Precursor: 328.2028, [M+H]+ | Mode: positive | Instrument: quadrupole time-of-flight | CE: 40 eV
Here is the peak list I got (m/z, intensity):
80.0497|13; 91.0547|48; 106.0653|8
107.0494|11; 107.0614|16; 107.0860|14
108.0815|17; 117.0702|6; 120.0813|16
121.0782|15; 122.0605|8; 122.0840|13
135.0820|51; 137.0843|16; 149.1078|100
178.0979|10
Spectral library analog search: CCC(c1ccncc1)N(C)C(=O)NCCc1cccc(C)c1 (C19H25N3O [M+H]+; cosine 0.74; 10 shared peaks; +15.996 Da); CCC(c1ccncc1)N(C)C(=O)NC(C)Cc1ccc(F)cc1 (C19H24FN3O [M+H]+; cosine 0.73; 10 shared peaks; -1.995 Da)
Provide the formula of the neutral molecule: C19H25N3O2
What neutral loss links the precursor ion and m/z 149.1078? C10H13NO2
Hallmark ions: 91.0547 = benzyl/tropylium
Exam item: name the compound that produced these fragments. 3-[(2-ethoxyphenyl)methyl]-1-methyl-1-[1-(pyridin-4-yl)propyl]urea
Annotation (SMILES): CCOc1ccccc1CNC(=O)N(C)C(CC)c1ccncc1
